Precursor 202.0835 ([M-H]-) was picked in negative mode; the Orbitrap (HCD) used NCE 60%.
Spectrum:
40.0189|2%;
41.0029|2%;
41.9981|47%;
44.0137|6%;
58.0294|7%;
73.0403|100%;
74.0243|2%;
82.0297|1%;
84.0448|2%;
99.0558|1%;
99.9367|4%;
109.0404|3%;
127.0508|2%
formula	C7H13N3O4
smiles	C(CC(NC(=O)CN)C(=O)O)C(N)=O
name	Glycyl-l-glutamine
